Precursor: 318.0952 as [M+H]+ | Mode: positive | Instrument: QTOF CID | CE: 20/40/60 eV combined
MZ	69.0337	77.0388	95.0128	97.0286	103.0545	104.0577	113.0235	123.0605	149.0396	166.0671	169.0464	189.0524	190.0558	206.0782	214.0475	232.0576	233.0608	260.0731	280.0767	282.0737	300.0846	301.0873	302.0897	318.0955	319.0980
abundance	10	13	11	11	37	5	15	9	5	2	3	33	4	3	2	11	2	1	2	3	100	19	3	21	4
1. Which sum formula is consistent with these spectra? C14H14F3NO4
2. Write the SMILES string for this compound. O=C(NCCc1ccccc1OC(F)(F)F)C1(C(=O)O)CC1
